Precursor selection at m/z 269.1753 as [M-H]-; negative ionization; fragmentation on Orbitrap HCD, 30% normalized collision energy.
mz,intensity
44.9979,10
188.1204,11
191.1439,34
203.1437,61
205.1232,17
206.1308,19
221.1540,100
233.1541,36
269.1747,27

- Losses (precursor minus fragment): H4O2 (two waters) to 233.1541
- What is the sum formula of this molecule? C15H26O4
- Calc. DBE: 3
- Class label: Organooxygen compounds / Alcohols and polyols
- Identify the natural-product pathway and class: Terpenoids > Sesquiterpenoids > Drimane sesquiterpenoids
- Which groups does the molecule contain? alcohol
- Translate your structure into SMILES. CC1(C)CCCC2(C)C1C(O)C=C(CO)C2(O)CO
- Which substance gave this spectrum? 12-Hydroxy-6-epi-albrassitriol
- Producer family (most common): Trichocomaceae
